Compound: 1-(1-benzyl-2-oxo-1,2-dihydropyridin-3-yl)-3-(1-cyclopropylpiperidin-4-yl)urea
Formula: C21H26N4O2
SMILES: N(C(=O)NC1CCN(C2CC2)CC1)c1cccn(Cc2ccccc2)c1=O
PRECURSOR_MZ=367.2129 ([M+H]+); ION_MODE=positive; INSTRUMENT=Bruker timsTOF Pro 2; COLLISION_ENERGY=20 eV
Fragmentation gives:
141.1395 23
167.1188 65
201.1030 100
227.0820 29
367.2135 37
Ion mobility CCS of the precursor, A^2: 191.9
